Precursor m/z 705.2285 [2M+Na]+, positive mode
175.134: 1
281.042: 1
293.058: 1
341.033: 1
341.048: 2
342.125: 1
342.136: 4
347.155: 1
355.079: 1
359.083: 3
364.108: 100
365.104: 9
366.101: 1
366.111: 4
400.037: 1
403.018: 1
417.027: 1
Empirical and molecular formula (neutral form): C18H19N3O2S. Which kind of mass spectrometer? Bruker timsTOF Pro 2. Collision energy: 40 eV. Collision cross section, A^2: 247.7.
